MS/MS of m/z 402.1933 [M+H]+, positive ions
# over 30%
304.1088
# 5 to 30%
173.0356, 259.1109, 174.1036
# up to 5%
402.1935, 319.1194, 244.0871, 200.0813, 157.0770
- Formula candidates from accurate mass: C16H29F2NO8 (-0.2 ppm), C23H23N5O2 (+2.1 ppm), C14H30Cl2FN7O (-3.2 ppm), C11H29FN9O2PS (-6.6 ppm), C12H29Cl2N9O2 (+9.7 ppm); 83 CHNOPSFCl formulas within 10 ppm
- Which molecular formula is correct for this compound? C23H23N5O2
- Molecular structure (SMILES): Cn1ccnc1-c1cccc(NC(=O)c2ccccc2-c2nc(C(C)(C)C)no2)c1
- Instrument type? Bruker timsTOF Pro 2
- CE: 40 eV
- CCS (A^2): 197.6
